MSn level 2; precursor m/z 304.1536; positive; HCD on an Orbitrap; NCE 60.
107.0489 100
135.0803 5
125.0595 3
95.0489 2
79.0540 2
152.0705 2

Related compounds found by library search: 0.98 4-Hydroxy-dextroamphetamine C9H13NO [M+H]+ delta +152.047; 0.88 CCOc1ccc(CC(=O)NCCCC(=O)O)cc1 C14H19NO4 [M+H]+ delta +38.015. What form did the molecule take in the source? [M+H]+. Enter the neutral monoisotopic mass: 303.1471. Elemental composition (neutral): C17H21NO4. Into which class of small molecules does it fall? Phenethylamines. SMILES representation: CC(Cc1ccc(O)cc1)NCC(O)c1cc(O)cc(O)c1. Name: fenoterol.
